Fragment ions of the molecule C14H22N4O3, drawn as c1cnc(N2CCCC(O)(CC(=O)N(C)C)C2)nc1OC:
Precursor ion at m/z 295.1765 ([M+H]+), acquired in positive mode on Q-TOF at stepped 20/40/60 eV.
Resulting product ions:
large (over 30%)	204.114 [C11H14N3O+] / 277.167 [C14H21N4O2+] / 295.177 [C14H23N4O3+]
medium (5 to 30%)	109.040 [C5H5N2O+] / 138.067 [C6H8N3O+] / 208.109 [C10H14N3O2+] / 232.109 [C12H14N3O2+]
small (up to 5%)	77.040 [C6H5+] / 126.067 [C5H8N3O+] / 135.092 [C8H11N2+] / 176.083 [C9H10N3O+] / 188.083 [C10H10N3O+] / 189.090
Collision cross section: 164.2
